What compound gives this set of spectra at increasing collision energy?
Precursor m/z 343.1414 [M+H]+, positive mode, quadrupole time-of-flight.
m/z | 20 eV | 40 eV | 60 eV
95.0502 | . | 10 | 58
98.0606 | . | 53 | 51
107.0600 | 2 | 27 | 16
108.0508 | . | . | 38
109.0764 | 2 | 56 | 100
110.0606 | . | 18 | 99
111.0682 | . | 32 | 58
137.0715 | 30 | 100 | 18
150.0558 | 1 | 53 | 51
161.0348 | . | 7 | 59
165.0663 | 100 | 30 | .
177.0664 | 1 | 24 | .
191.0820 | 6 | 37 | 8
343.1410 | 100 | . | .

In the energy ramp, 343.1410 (C17H19N4O4+) starts as the base peak and 109.0764 (C6H9N2+) ends as it.
{"fragments": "191.0820 C10H11N2O2+; 177.0664 C9H9N2O2+; 165.0663 C8H9N2O2+; 161.0348 C8H5N2O2+; 137.0715 C7H9N2O+; 109.0764 C6H9N2+; 107.0600 C6H7N2+; 95.0502 C6H7O+", "formula": "C17H18N4O4", "name": "3-{[3-(2,4-dimethoxyphenyl)-1,2,4-oxadiazol-5-yl]methyl}-5,6-dimethyl-3,4-dihydropyrimidin-4-one", "smiles": "COc1ccc(-c2noc(Cn3cnc(C)c(C)c3=O)n2)c(OC)c1"}
